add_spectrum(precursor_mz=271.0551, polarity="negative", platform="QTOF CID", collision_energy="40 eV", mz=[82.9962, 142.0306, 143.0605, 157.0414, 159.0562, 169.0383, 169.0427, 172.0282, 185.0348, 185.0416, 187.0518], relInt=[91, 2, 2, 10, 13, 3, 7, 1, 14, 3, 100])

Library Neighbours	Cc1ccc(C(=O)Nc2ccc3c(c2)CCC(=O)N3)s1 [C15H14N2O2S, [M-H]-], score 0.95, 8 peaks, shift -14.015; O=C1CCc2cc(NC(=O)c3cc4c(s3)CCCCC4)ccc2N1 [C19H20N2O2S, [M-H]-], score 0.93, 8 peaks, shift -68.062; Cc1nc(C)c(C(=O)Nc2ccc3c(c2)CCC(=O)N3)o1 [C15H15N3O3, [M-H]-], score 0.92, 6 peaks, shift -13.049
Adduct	[M-H]-
Candidate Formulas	C14H12N2O2S (+1.6 ppm), C9H15F3N2S2 (-1.8 ppm), C10H12N2O7 (-7.6 ppm); 40 CHNOPSFCl formulas within 10 ppm
Formula	C14H12N2O2S
Fragments	187.0518 C10H7N2O2-; 169.0383 C10H5N2O-; 159.0562 C9H7N2O-; 157.0414 C9H5N2O-; 82.9962 C4H3S-
Smiles	c1csc(C(=O)Nc2ccc3c(c2)CCC(=O)N3)c1
